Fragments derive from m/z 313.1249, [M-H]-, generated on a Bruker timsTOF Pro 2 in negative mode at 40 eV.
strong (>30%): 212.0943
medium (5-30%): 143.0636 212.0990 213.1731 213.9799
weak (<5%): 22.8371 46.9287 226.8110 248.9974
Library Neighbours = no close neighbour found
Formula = C15H18N6S
Precursor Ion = C15H17N6S-
Smiles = CC(C)c1nsc(NCc2cccc(Cn3cncn3)c2)n1
